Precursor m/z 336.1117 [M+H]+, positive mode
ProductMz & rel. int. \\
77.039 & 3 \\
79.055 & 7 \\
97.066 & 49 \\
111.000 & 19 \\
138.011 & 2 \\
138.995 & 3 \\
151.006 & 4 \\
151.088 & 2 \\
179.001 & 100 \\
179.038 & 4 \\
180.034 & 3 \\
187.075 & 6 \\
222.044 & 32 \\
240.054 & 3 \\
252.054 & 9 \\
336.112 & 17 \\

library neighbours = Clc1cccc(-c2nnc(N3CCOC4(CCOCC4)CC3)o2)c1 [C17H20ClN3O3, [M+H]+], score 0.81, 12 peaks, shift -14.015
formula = C16H18ClN3O3
fragments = 252.054 C11H11ClN3O2+; 240.054 C10H11ClN3O2+; 222.044 C10H9ClN3O+; 179.001 C8H4ClN2O+; 151.006 C7H4ClN2+; 111.000 C6H4Cl+; 97.066 C6H9O+; 79.055 C6H7+
smiles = Clc1cccc(-c2nnc(N3CCOC4(CCCOC4)C3)o2)c1
name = 4-[5-(3-chlorophenyl)-1,3,4-oxadiazol-2-yl]-1,8-dioxa-4-azaspiro[5.5]undecane
instrument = Bruker timsTOF Pro 2
collision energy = 40 eV
ccs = 177.8
